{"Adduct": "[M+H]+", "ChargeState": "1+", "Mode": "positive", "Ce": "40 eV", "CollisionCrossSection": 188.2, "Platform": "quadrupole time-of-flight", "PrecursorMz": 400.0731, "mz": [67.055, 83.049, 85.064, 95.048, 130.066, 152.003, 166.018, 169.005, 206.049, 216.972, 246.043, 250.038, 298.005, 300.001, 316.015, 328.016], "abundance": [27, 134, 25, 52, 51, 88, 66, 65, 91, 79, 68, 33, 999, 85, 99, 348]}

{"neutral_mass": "399.0656", "precursor_ion": "C16H19ClN3O5S+", "fragments": "328.016 C12H11ClN3O4S+, 316.015 C11H11ClN3O4S+, 298.005 C11H9ClN3O3S+, 216.972 C8H6ClO3S+, 169.005 C8H6ClO2+, 83.049 C5H7O+", "formula": "C16H18ClN3O5S", "rdbe": "9", "groups": "carboxylic acid, sulfonamide, benzene ring, pyrazole, aryl chloride", "smiles": "Cc1c(Cl)cc(S(=O)(=O)Nc2ccn(C3CCOCC3)n2)cc1C(=O)O", "name": "3-chloro-2-methyl-5-{[1-(oxan-4-yl)-1H-pyrazol-3-yl]sulfamoyl}benzoic acid"}
